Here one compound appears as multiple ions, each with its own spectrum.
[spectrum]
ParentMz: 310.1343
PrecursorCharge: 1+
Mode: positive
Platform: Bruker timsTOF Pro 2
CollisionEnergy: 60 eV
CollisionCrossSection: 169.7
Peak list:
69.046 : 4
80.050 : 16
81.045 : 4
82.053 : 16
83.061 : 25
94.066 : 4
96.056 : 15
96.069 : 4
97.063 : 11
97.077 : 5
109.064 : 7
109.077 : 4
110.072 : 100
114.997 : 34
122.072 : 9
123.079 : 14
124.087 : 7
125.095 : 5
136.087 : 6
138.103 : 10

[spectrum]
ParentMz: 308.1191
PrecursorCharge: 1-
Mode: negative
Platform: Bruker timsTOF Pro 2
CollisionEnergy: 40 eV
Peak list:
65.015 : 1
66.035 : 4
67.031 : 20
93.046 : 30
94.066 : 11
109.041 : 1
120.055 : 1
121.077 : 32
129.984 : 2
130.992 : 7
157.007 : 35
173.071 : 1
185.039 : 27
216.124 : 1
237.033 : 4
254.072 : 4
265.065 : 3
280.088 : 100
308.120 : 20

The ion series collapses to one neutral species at 309.1270 from 310.1343 as [M+H]+, 309.1264 from 308.1191 as [M-H]-.
1. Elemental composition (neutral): C13H19N5O2S
2. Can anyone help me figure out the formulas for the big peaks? from the [M+H]+ precursor, 122.072 C6H8N3+, 114.997 C3H3N2OS+, 110.072 C5H8N3+, 82.053 C4H6N2+, 80.050 C5H6N+
3. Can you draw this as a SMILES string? CC(C)c1n[nH]cc1NS(=O)(=O)c1ccnn1C1CCC1
